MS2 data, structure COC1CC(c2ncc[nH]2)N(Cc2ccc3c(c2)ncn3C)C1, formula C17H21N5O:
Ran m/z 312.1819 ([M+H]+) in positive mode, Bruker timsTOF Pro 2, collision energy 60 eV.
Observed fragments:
# 30-100%
145.0768
# 5-30%
91.0549, 117.0581, 118.0657, 144.0690
# 0-5%
116.0502, 128.0504
Ion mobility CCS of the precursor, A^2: 170.8
